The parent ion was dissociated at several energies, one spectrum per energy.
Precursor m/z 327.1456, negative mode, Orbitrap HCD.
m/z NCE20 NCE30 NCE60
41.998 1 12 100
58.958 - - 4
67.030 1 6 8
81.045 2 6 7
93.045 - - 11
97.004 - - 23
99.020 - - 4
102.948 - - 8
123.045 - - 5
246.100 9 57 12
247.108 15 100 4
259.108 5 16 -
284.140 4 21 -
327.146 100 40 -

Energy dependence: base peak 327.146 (C17H19N4O3-) at low CE -> 41.998 (CNO-) at high CE.
{"adduct": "[M-H]-", "formula": "C17H20N4O3", "smiles": "COc1cccc(CCCN2C(=O)NC(Cc3cnc[nH]3)C2=O)c1"}
